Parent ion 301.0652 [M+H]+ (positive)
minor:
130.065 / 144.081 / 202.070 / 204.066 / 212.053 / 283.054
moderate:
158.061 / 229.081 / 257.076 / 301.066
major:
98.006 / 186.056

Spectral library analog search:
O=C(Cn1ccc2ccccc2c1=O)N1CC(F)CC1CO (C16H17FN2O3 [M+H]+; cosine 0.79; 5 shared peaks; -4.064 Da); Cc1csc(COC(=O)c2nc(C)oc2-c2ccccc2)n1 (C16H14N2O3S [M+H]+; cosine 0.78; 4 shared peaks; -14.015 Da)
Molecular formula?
C15H12N2O3S
Losses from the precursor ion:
H2O (water) to 283.054, CO2 (carbon dioxide) to 257.076
Sum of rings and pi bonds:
11
Which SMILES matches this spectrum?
c1(COC(=O)c2ncoc2-c2ccc(C)cc2)nccs1
Name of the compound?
(1,3-thiazol-2-yl)methyl 5-(4-methylphenyl)-1,3-oxazole-4-carboxylate
MS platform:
Bruker timsTOF Pro 2
Which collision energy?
20 eV
CCS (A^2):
167.8
